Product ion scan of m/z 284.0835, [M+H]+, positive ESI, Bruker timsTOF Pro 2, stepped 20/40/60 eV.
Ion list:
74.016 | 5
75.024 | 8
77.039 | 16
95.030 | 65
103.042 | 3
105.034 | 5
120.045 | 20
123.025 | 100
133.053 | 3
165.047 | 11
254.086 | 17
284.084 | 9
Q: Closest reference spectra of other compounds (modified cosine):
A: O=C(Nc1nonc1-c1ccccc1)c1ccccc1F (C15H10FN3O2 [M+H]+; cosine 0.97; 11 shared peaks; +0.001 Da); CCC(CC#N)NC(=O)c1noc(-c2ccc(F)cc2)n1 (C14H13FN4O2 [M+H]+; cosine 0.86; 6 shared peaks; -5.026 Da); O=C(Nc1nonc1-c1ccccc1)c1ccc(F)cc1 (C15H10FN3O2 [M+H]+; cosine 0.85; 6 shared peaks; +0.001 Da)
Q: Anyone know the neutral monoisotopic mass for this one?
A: 283.0757
Q: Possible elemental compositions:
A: C15H10FN3O2 (+1.8 ppm), C7H14F5N3OS (-5.5 ppm), C9H12F3N3O4 (-6.2 ppm); 32 CHNOPSFCl formulas within 10 ppm
Q: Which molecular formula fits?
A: C15H10FN3O2
Q: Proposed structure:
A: c1ccccc1-c1nonc1NC(=O)c1cccc(F)c1
